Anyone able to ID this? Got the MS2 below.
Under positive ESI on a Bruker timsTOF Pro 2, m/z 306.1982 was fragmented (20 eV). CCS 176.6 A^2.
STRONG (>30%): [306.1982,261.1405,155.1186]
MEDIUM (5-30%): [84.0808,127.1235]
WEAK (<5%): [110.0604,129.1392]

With [M+H]+ as the ion type, we get M = 306.1982 - 1.0073 = 305.1909.
13 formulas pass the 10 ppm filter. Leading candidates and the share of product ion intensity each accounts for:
C14H25F2N3O2 -1.8 ppm, 66%
C17H24FN3O +1.9 ppm, 100%
C9H23N9O3 -4.8 ppm, 66%
C20H23N3 +5.7 ppm, 67%
C10H21F2N9 +7.0 ppm, 67%
Peak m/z 155.1186 is consistent with C8H15N2O+, a subformula of C17H24FN3O but not of C20H23N3.
Most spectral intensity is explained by C17H24FN3O; it sits at +1.9 ppm with RDBE 7.
Taking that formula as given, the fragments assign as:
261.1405 C15H18FN2O+, loss of dimethylamine or ethylamine (C2H7N)
155.1186 C8H15N2O+, loss of C9H10FN
129.1392 C7H17N2+, loss of C10H8FNO
127.1235 C7H15N2+, loss of C10H10FNO
110.0604 C6H8NO+, loss of C11H17FN2
84.0808 C5H10N+, loss of C12H15FN2O; tetrahydropyridinium (piperidine type)
Candidate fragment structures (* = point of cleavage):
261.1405 *C1CCCN(C(=O)NC2CC2c2ccc(F)cc2)C1
155.1186 *C(=O)N1CCCC(N(C)C)C1
129.1392 *N1CCCC(N(C)C)C1
127.1235 *N1CCCC(N(C)C)C1
Confirmed: CN(C)C1CCCN(C(=O)NC2CC2c2ccc(F)cc2)C1 (C17H24FN3O).
A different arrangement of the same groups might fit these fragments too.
